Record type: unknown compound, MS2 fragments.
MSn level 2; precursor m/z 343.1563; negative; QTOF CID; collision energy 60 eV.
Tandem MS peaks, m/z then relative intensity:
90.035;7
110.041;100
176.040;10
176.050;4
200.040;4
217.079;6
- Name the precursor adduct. [M-H]-
- Determine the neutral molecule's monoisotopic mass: 344.1649
- Formula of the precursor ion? C18H20FN4O2-
- Fragment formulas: 217.079 C12H10FN2O-, 200.040 C11H5FN2O-, 176.040 C9H5FN2O-, 110.041 C6H5FN-, 90.035 C6H4N-
- Formula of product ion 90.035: C6H4N-
- Fragment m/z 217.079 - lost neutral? C6H10N2O
- Top-ranked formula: C18H21FN4O2
- What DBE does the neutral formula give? 10
- Identified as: 5-fluoro-N-[3-(1H-imidazol-1-yl)propyl]-2-(2-methylcyclopropaneamido)benzamide
- Please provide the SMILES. CC1CC1C(=O)Nc1ccc(F)cc1C(=O)NCCCn1ccnc1
